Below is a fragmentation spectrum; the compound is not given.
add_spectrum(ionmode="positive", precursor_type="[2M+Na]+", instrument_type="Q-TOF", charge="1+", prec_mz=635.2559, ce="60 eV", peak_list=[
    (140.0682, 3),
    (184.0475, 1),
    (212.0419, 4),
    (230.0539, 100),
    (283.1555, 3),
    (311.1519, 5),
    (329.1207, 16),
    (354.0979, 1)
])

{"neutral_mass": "306.1328", "precursor_ion": "C28H36N8NaO8+", "formula": "C14H18N4O4", "rdbe": "8", "groups": "carboxylic acid; amide; pyrazole; pyrimidine", "smiles": "C(=O)(O)CN(CCC)C(=O)Cc1c(C)[nH]c2ccnn2c1=O"}
